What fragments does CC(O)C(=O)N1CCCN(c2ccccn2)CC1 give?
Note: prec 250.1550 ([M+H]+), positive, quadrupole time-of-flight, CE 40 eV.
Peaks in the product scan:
78.0343, 14 [C5H4N+]; 84.0815, 5 [C5H10N+]; 86.0605, 4 [C4H8NO+]; 94.0651, 4 [C6H8N+]; 95.0609, 5 [C5H7N2+]; 107.0607, 100 [C6H7N2+]; 116.0711, 3 [C5H10NO2+]; 119.0606, 5 [C7H7N2+]; 121.0764, 81 [C7H9N2+]; 130.0866, 13 [C6H12NO2+]; 133.0763, 14 [C8H9N2+]; 135.0921, 91 [C8H11N2+]; 147.0920, 16 [C9H11N2+]; 161.1075, 3 [C10H13N2+]; 176.1179, 4 [C10H14N3+]; 178.1345, 12 [C10H16N3+]
